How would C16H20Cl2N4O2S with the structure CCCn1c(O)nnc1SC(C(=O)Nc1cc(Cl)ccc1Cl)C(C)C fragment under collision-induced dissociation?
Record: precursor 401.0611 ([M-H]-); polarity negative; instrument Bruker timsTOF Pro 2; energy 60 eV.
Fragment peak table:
{71.979, 45} {72.987, 80} {115.034, 60} {157.032, 6} {158.040, 100} {159.973, 10}
CCS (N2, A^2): 190.4
